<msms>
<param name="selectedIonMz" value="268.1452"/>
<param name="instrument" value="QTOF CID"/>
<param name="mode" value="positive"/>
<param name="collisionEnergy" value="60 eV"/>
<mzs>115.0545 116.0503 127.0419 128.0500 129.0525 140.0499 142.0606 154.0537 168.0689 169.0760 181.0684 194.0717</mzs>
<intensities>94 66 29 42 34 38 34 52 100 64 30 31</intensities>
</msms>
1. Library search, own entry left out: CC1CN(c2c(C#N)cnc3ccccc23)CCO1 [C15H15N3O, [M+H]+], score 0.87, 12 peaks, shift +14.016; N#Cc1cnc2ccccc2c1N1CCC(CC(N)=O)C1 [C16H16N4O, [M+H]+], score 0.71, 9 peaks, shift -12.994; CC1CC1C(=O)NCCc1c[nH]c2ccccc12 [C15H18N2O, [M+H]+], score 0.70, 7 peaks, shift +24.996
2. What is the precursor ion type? [M+H]+
3. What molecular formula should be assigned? C16H17N3O
4. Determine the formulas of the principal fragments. 169.0760 C11H9N2+; 168.0689 C11H8N2+; 154.0537 C10H6N2+
5. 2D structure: c1(N2CCOC(C)(C)C2)c(C#N)cnc2ccccc12
